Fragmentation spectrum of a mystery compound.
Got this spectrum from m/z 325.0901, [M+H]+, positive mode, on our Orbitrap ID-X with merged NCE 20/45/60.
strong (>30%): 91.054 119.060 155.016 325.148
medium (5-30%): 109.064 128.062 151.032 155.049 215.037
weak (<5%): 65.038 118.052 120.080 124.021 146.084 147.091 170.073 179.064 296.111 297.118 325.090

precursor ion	C19H17O3S+
fragments	155.049 C11H7O+, 155.016 C7H7O2S+, 91.054 C7H7+
formula	C19H16O3S
rdbe	12
groups	sulfone, ketone, benzene ring
name	1-(2-Naphthyl)-2-tosylethanone
smiles	Cc1ccc(S(=O)(=O)CC(=O)c2ccc3ccccc3c2)cc1
